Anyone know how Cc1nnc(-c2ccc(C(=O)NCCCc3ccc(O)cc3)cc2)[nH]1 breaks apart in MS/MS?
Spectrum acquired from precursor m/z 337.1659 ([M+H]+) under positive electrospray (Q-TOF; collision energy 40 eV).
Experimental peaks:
186.0669 999
158.0718 312
107.0496 283
160.0878 226
173.0954 106
337.1649 50
203.0941 46
104.0501 22
